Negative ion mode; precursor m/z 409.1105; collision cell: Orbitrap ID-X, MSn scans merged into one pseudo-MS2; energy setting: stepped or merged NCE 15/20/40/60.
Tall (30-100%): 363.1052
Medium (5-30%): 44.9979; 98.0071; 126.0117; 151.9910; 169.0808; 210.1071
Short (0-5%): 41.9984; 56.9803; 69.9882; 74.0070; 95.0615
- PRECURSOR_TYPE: [M+HCOO]-
- Neutral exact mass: 364.1125
- Which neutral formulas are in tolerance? C10H20F3N4O5P (-0.1 ppm), C17H21ClN4OS (-0.4 ppm), C12H26FO7PS (+0.6 ppm), C12H16ClF3N8 (-4.3 ppm), C18H16N6OS (+4.6 ppm); 60 CHNOPSFCl formulas within 5 ppm
- Molecular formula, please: C17H21ClN4OS
- For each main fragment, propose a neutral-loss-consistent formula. 363.1052 C17H20ClN4OS-, 210.1071 C10H16N3S-, 169.0808 C8H13N2S-, 151.9910 C7H3ClNO-, 126.0117 C6H5ClN-
- Hallmark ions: 41.9984 = cyanate
- Detected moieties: tertiary amine; urea; benzene ring; thiazole; aryl chloride
- Top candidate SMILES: Cc1nc(CN2CCCN(C(=O)Nc3cccc(Cl)c3)CC2)cs1
